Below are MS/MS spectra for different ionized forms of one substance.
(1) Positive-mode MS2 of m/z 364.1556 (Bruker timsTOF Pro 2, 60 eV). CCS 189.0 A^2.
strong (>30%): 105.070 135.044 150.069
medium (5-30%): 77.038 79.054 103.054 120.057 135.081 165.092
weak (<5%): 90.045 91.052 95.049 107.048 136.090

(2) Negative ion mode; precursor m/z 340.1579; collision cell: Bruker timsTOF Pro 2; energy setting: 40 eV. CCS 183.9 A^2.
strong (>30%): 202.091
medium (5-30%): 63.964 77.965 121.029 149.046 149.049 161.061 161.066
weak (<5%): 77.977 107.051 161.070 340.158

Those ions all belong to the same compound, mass 341.1664 from 364.1556 as [M+Na]+, 341.1652 from 340.1579 as [M-H]-.
Anyone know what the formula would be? C17H27NO4S
Key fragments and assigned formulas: from the [M+Na]+ precursor, 150.069 C9H10O2+; 135.044 C8H7O2+; 105.070 C8H9+; 103.054 C8H7+; 79.054 C6H7+
Structure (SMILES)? COc1ccc(OC)c(C(C)NS(=O)(=O)CC2CCCCC2)c1
